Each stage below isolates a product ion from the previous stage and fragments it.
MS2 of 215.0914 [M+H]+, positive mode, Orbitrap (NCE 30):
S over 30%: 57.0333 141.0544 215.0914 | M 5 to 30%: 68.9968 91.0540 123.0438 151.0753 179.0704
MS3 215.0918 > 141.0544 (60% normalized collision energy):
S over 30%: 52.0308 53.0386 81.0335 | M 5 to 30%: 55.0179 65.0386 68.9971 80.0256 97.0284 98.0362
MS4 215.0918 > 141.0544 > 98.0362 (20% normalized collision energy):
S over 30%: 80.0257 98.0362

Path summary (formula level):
C10H15O5+ -(C3H6O2)-> C7H9O3+ -(C2H3O)-> C5H6O2+
Q: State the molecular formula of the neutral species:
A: C10H14O5
Q: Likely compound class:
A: Pyranones and derivatives
Q: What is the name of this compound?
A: (-)-annularin C
Q: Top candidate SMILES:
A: CCC(O)c1oc(=O)cc(OC)c1CO
